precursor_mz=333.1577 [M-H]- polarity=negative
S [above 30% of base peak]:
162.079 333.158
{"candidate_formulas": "C17H18N8 (-1.4 ppm), C14H19FN8O (-4.8 ppm), C16H22F4N2O (-5.5 ppm); 34 CHNOPSFCl formulas within 10 ppm", "formula": "C17H18N8", "fragments": "162.079 C7H8N5-", "smiles": "C(Nc1c(C)c(C)nc2ncnn12)c1ccccc1Cn1cncn1", "instrument": "Bruker timsTOF Pro 2", "collision_energy": "20 eV", "ccs": "181.9"}
